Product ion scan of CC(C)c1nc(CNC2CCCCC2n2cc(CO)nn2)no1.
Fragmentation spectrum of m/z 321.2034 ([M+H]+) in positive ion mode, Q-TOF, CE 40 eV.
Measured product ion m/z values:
peak 77.0388 6 [C6H5+]
peak 79.0546 16 [C6H7+]
peak 81.0703 34 [C6H9+]
peak 82.0654 5 [C5H8N+]
peak 93.0702 4 [C7H9+]
peak 95.0735 4 [C6H9N+]
peak 96.0815 10 [C6H10N+]
peak 98.0966 6 [C6H12N+]
peak 108.0812 9 [C7H10N+]
peak 110.0971 100 [C7H12N+]
peak 123.0925 4
peak 125.0716 10 [C6H9N2O+]
peak 125.1081 5
peak 127.0874 8 [C6H11N2O+]
peak 135.0926 23 [C8H11N2+]
peak 140.0829 3 [C6H10N3O+]
peak 152.1190 22 [C8H14N3+]
peak 180.1139 11 [C9H14N3O+]
peak 222.1606 9 [C12H20N3O+]
peak 275.1873 3
